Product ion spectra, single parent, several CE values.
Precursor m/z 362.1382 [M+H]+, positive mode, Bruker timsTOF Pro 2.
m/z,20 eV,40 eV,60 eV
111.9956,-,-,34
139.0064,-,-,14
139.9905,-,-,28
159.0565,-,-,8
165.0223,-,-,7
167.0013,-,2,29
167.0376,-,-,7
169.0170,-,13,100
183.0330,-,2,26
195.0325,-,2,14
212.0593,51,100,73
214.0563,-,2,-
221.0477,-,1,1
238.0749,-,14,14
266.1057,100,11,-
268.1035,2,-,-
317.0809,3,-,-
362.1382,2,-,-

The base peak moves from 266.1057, C13H17ClN3O+, at the lowest energy to 169.0170, C7H6ClN2O+, at the highest.
- Main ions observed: 266.1057 C13H17ClN3O+; 238.0749 C11H13ClN3O+; 212.0593 C9H11ClN3O+; 195.0325 C9H8ClN2O+; 183.0330 C8H8ClN2O+; 169.0170 C7H6ClN2O+; 167.0013 C7H4ClN2O+; 139.9905 C6H3ClNO+
- Chemical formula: C17H20ClN5O2
- Connectivity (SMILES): CN(C)C(=O)c1cnc(N2CCC(Oc3cnccn3)CC2)c(Cl)c1
